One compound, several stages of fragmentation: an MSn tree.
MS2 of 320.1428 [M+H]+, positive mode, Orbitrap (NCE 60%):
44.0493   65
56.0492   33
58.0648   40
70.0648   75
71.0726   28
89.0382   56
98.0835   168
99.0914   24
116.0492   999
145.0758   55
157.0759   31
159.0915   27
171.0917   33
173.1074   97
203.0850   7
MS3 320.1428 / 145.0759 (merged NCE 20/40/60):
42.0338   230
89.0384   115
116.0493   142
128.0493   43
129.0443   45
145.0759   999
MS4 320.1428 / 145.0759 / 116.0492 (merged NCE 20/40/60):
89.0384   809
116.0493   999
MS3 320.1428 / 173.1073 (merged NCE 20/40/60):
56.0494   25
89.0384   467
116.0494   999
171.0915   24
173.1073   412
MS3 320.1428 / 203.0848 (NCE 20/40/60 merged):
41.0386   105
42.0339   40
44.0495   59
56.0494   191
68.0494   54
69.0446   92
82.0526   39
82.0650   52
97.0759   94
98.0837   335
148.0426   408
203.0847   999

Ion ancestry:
C16H22N3O2S+, minus C7H13NO2S gives C9H9N2+, minus CH3N gives C8H6N+
C16H22N3O2S+, minus C5H9NO2S gives C11H13N2+
C16H22N3O2S+, minus C8H7N gives C8H15N2O2S+
formula: C16H21N3O2S
smiles: N#Cc1cccc(CN2CCCN(S(=O)(=O)C3CC3)CC2)c1
name: 3-{[4-(cyclopropanesulfonyl)-1,4-diazepan-1-yl]methyl}benzonitrile
